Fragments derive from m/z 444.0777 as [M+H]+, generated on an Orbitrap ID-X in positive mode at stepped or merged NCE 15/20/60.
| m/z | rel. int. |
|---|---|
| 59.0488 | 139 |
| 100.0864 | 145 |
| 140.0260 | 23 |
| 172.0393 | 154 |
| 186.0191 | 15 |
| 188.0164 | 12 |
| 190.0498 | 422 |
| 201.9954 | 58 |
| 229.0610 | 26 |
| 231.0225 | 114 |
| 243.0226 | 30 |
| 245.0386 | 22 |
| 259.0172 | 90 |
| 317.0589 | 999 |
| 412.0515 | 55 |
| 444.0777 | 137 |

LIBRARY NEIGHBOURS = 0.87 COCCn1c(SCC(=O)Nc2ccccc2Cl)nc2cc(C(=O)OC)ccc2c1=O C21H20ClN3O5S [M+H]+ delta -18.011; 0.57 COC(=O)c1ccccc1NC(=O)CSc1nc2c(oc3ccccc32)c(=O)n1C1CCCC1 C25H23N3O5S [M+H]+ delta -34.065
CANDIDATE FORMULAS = C21H18ClN3O4S (-0.5 ppm), C10H18Cl2F3N7O5 (+1.3 ppm), C17H16F3N5O2S2 (+1.5 ppm), C11H18F5N5O4S2 (-3.6 ppm), C14H23ClN3O7PS (+4.8 ppm); 161 CHNOPSFCl formulas within 5 ppm
FORMULA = C21H18ClN3O4S
FRAGMENTS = 317.0589 C15H13N2O4S+, 259.0172 C12H7N2O3S+, 231.0225 C11H7N2O2S+, 201.9954 C10H4NO2S+, 59.0488 C3H7O+
SMILES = COCCn1c(SCC(=O)Nc2ccccc2Cl)nc2c(oc3ccccc32)c1=O
